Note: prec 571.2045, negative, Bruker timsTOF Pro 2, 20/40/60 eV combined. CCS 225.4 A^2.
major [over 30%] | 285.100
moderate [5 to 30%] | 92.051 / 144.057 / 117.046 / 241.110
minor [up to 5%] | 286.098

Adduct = [2M-H]-
Formula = C14H14N4O3
Precursor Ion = C28H27N8O6-
Fragments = 285.100 C14H13N4O3-, 241.110 C13H13N4O-, 144.057 C8H6N3-
Smiles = c1cccc(-n2ncc(C(=O)N3CCC(C(=O)O)C3)n2)c1
